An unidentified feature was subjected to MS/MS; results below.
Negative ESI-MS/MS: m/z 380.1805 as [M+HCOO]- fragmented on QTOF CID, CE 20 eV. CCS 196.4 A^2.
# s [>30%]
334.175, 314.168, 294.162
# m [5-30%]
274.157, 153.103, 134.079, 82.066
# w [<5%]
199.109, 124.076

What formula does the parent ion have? C16H25F3N3O4-. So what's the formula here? C15H24F3N3O2. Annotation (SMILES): CCC(C)C(NC(=O)N1CC(NC(=O)C2CCC2)C1)C(F)(F)F. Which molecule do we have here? 3-cyclobutaneamido-N-(1,1,1-trifluoro-3-methylpentan-2-yl)azetidine-1-carboxamide.
